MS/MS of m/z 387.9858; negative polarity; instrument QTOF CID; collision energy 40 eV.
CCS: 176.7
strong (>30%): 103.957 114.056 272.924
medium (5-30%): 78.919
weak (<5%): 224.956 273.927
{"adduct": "[M-H]-", "formula": "C14H16BrNO5S", "name": "1-{2-[(3-bromophenyl)methanesulfonyl]acetyl}pyrrolidine-3-carboxylic acid", "smiles": "O=C(O)C1CCN(C(=O)CS(=O)(=O)Cc2cccc(Br)c2)C1"}
